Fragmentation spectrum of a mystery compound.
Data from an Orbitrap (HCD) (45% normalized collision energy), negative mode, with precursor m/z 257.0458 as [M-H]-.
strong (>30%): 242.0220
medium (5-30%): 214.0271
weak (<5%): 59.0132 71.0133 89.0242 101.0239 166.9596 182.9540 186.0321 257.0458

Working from [M-H]-: M = 257.0458 + 1.0073 = 258.0531 Da.
Mass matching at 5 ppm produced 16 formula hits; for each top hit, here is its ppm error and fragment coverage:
C6H12ClFN4O4 -0.1 ppm, 89%
C5H12F2N6S2 -0.8 ppm, 80%
C10H6F4N4 +0.8 ppm, 79%
C14H10O5 +1.0 ppm, 91%
C12H12F2O2S +1.8 ppm, 92%
Fragment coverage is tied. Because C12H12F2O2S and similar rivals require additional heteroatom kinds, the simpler C14H10O5 is chosen (+1.0 ppm; RDBE 10).
Formulas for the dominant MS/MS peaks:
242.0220 C13H6O5-, loss of a methyl radical (CH3)
214.0271 C12H6O4-, loss of C2H3O
Bond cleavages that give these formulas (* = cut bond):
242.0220 *Oc1cc(O)c2c(=O)c3cc(O)ccc3oc2c1
What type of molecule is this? Benzopyrans
What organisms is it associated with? Gentiana lutea, Calophyllum teysmannii and 5 more
The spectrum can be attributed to Gentisin, C14H10O5, COc1cc(O)c2c(=O)c3cc(O)ccc3oc2c1.
